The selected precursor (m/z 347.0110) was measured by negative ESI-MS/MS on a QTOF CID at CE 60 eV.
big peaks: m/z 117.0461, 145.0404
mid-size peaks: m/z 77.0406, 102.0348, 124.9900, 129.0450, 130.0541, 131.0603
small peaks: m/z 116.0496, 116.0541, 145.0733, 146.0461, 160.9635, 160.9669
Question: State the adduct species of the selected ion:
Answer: [M-H]-
Question: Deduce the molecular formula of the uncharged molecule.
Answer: C15H10Cl2N4O2
Question: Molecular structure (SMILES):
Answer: O=C(Cn1c(=O)cnc2ccccc21)Nc1cc(Cl)c(Cl)cn1
